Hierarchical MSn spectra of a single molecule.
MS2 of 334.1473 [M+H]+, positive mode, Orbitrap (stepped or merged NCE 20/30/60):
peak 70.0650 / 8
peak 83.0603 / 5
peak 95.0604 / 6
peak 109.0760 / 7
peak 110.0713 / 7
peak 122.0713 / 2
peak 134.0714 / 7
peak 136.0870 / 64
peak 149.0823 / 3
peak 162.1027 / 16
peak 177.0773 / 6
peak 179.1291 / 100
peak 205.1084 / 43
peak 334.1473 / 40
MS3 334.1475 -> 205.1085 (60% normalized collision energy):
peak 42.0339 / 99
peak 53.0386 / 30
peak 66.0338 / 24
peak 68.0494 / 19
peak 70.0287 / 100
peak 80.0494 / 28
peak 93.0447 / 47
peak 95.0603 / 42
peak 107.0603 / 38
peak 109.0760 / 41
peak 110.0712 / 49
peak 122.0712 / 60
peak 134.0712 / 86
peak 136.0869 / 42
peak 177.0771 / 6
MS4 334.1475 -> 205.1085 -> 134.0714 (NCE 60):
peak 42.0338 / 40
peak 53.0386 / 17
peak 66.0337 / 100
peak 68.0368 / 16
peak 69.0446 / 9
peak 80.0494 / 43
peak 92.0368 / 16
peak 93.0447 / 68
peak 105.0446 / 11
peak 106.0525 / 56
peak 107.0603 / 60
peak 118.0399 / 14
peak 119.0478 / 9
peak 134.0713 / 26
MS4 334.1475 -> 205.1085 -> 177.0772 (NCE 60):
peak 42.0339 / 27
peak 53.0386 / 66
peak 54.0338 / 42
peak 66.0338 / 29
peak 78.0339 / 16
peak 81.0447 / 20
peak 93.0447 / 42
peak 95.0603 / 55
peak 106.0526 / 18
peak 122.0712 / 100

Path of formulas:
C16H18F2N5O+ -(C6H5F2N)-> C10H13N4O+ -(C3H5NO)-> C7H8N3+
C16H18F2N5O+ -(C6H5F2N)-> C10H13N4O+ -(C2H4)-> C8H9N4O+
1. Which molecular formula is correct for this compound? C16H17F2N5O
2. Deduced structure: Cc1ccc(N2CCN(C(=O)Nc3cc(F)cc(F)c3)CC2)nn1
3. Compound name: N-(3,5-difluorophenyl)-4-(6-methylpyridazin-3-yl)piperazine-1-carboxamide
